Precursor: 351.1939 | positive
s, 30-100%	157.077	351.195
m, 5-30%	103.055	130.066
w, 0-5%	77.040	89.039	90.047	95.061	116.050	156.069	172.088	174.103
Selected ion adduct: [M+H]+
Theoretical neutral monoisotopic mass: 350.1855
Candidate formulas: C19H22N6O (+3.2 ppm), C23H26O3 (-4.5 ppm), C16H26N6OS (-6.4 ppm); 41 CHNOPSFCl formulas within 10 ppm
Give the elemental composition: C19H22N6O
Formula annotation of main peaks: 157.077 C10H9N2+, 130.066 C9H8N+, 103.055 C8H7+, 95.061 C5H7N2+, 90.047 C7H6+
functional_groups: lactam; secondary amine; benzene ring; imidazole; pyrazole
Any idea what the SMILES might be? Cn1nccc1C1NC(=O)CCC1NCc1ccc(-n2ccnc2)cc1
Which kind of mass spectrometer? Bruker timsTOF Pro 2
Which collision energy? 20/40/60 eV combined
Collision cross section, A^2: 182.7
